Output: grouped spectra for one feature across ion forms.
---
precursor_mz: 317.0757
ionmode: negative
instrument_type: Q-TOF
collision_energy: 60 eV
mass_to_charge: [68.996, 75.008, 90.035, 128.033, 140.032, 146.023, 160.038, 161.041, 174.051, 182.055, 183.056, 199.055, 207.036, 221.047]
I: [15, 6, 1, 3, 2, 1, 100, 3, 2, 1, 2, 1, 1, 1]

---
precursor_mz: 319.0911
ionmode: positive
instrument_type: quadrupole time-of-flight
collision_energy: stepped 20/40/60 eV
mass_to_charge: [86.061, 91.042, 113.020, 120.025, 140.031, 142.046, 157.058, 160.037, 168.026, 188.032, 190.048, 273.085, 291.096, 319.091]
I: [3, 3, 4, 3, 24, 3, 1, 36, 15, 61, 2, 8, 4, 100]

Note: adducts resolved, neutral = 318.0830 from 317.0757 as [M-H]-, 318.0838 from 319.0911 as [M+H]+.
formula	C13H13F3N2O4
fragments	from the [M-H]- precursor, 160.038 C7H5F3N-, 75.008 C2H3O3-, 68.996 CF3-
smiles	Cc1nc(C(F)(F)F)ccc1C(=O)NC1CCOC1C(=O)O
